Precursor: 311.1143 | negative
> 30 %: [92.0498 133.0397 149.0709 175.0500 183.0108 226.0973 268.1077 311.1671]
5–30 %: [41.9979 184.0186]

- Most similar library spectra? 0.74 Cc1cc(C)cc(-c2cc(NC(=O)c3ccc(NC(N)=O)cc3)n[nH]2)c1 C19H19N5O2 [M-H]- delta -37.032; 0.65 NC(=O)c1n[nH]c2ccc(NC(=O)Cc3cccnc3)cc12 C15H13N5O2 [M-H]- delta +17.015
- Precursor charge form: [M-H]-
- Neutral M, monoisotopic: 312.1222
- What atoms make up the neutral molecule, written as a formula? C16H16N4O3
- Elemental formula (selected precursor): C16H15N4O3-
- Do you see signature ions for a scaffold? 41.9979 = cyanate
- Structure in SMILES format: CC(=O)Nc1ccc(NC(=O)c2ccc(NC(N)=O)cc2)cc1
- MS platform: Orbitrap ID-X
- Energy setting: NCE 45
